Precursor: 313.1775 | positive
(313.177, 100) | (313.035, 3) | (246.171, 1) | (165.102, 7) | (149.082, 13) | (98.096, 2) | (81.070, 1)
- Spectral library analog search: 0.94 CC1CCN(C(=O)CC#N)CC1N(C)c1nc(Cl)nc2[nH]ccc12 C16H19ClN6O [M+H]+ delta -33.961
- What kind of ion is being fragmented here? [M+H]+
- Exact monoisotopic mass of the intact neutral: 312.1699
- Determine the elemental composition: C16H20N6O
- Identify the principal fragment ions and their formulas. 165.102 C9H13N2O+; 149.082 C7H9N4+
- To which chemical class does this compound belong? N-acylpiperidines
- Enter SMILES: n1cnc2[nH]ccc2c1N(C)C1CN(C(=O)CC#N)CCC1C
- What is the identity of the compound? Tofacitinib
- Instrument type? Orbitrap ID-X
- Collision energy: NCE 20
